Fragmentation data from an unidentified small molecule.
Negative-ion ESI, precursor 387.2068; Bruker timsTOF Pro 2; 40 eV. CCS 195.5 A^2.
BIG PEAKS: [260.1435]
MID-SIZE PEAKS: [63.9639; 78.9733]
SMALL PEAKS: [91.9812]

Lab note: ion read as [M-H]-, so M = 387.2068 + 1.0073 = 388.2141 Da.
Mass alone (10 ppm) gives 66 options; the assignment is C17H32N4O4S, error -0.9 ppm, RDBE 4.
Main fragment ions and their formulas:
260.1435 C11H22N3O2S-, loss of C6H9NO2
78.9733 HNO2S-, loss of C17H30N3O2
63.9639 O2S-, loss of C17H31N4O2
Formula C17H32N4O4S - structure CN(C1CCCCC1)S(=O)(=O)N1CCN(C(=O)NC2CCOCC2)CC1.
